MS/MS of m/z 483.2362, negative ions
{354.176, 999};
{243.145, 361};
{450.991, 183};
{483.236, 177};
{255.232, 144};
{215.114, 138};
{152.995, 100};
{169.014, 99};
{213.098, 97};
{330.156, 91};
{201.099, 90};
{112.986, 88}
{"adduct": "[M-H]-", "formula": "C24H32N6O5", "smiles": "CC1NC(=O)CNC(=O)C(C(C)C)NC(=O)C(C)NC(=O)C(Cc2c[nH]c3ccccc23)NC1=O", "instrument": "Orbitrap ID-X", "collision_energy": "NCE 30%"}
